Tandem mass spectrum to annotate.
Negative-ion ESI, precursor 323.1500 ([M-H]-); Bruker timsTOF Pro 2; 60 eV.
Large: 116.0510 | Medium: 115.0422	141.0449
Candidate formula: C18H20N4O2
In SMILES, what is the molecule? Cn1cc(C2OCCCC2NC(=O)c2ccc3[nH]ccc3c2)cn1
